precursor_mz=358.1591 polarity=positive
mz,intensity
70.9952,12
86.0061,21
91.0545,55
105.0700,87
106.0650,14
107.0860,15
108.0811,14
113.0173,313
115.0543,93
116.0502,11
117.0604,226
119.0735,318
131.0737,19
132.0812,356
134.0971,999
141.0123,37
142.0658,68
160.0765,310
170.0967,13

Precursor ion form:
[M+H]+
Best-fit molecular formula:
C19H23N3O2S
Proposed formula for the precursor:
C19H24N3O2S+
Write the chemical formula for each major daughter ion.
134.0971 C9H12N+, 132.0812 C9H10N+, 119.0735 C8H9N+
Anything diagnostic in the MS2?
91.0545 = benzyl/tropylium
Rings/DBs:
10
Q: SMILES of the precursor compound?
Cc1cccc2c1CCN2C(=O)Cc1csc(NC(=O)C(C)(C)C)n1
Which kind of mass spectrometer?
Bruker timsTOF Pro 2
Which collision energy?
60 eV
Collision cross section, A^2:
195.1
